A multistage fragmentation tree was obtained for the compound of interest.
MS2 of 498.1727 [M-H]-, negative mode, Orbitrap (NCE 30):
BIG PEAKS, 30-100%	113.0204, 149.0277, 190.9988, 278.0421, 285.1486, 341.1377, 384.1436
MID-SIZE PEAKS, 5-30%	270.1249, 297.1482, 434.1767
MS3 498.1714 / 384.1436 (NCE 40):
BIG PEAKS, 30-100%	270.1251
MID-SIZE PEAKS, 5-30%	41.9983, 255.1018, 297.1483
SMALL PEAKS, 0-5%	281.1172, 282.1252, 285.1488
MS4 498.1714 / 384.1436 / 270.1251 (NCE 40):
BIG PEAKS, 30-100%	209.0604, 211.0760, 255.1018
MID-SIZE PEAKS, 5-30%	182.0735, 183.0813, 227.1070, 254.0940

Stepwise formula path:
C27H26F2NO6-, minus C6H4F2 gives C21H22NO6-, minus C4H4NO3 gives C17H18O3-
Formula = C27H27F2NO6
Smiles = CCOCc1cc(OC)c(-c2ccc(CC(NC(=O)c3c(F)cccc3F)C(=O)O)cc2)c(OC)c1
Name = Firategrast
